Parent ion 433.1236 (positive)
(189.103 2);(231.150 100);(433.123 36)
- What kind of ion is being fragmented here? [M+H]+
- Empirical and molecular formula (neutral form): C20H25BrN4O2
- Candidate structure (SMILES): CC(C)N1CCN(c2ccc(C(=O)Nc3cn(C)cc(Br)c3=O)cc2)CC1
- Instrument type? Bruker timsTOF Pro 2
- Collision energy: 20 eV
- Collision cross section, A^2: 214.5
